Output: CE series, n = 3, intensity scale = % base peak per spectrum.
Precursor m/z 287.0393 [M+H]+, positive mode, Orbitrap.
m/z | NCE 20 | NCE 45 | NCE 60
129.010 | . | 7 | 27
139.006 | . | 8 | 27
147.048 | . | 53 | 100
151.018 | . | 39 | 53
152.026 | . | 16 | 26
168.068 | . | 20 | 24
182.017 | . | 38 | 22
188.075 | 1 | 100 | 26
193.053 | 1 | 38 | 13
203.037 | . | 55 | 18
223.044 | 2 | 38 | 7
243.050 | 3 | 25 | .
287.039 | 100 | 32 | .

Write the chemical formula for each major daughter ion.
243.050 C11H10ClF2N2+, 223.044 C11H9ClFN2+, 203.037 C11H8ClN2+, 193.053 C10H10ClN2+, 188.075 C11H9FN2+
Molecular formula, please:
C12H9ClF2N2O2
Which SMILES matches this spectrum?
Cc1nn(-c2ccccc2Cl)c(C(F)F)c1C(=O)O
